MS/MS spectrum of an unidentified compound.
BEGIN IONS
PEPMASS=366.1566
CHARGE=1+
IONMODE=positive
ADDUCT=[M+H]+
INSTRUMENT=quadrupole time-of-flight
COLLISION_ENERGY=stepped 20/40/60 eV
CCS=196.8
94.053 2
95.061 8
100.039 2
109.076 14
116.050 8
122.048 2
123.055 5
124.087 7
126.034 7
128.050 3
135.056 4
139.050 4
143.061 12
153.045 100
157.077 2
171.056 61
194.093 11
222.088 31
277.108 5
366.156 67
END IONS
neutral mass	365.1488
precursor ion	C19H20N5O3+
fragments	222.088 C10H12N3O3+; 171.056 C10H7N2O+; 153.045 C10H5N2+; 143.061 C9H7N2+; 109.076 C6H9N2+
formula	C19H19N5O3
rdbe	13
groups	amide; lactam; nitrile; benzene ring; morpholine; pyrazole
smiles	CN1C(=O)COC(C(=O)N2CCc3c(C#N)cccc32)C1c1cnn(C)c1
